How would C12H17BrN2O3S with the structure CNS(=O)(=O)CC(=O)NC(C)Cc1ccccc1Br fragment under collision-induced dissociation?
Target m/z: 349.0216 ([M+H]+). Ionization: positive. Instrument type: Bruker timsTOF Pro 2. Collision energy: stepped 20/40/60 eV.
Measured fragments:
- tall (30-100%): 168.965
- medium (5-30%): 196.996,153.033,90.047,117.070,89.039,317.980
- short (0-5%): 130.078,349.024,319.983,118.079
Collision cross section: 163.6
